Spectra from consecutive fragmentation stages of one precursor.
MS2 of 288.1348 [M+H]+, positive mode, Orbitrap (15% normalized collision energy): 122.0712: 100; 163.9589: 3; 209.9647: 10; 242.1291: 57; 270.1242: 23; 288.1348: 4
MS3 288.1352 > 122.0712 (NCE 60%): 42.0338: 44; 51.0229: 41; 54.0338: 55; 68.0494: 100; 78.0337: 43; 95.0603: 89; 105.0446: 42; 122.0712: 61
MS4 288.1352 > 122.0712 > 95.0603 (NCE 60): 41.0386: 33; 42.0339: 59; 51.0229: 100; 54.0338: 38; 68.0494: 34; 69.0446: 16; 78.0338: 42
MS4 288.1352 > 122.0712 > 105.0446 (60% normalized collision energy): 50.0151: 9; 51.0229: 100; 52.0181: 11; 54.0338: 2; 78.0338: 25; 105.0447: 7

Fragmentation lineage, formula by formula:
C15H18N3O3+ -(C9H10O3)-> C6H8N3+ -(CHN)-> C5H7N2+
C15H18N3O3+ -(C9H10O3)-> C6H8N3+ -(H3N)-> C6H5N2+
{"formula": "C15H17N3O3", "smiles": "COc1cccc(C(O)C(=O)N2CCc3cn[nH]c3C2)c1"}
